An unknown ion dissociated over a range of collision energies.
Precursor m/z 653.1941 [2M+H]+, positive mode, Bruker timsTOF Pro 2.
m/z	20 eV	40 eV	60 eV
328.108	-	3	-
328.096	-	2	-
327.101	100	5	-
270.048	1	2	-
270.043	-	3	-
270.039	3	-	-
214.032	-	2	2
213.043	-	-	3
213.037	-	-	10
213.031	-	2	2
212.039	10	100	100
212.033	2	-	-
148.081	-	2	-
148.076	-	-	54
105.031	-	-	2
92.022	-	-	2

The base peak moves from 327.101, C14H19N2O5S+, at the lowest energy to 212.039, C9H10NO3S+, at the highest.
1. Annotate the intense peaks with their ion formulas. 327.101 C14H19N2O5S+; 212.039 C9H10NO3S+; 148.076 C9H10NO+
2. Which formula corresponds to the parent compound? C14H18N2O5S
3. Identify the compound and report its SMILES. C=CCNC(=O)COC(=O)c1ccc(S(=O)(=O)N(C)C)cc1
